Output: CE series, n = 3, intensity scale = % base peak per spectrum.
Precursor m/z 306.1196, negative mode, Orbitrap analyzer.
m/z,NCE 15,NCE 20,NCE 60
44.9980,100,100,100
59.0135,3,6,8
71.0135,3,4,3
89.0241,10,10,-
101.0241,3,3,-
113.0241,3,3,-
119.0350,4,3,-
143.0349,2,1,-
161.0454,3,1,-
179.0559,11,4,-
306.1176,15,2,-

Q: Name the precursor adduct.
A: [M+HCOO]-
Q: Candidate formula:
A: C11H19NO6
Q: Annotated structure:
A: CC(C#N)C(C)OC1OC(CO)C(O)C(O)C1O
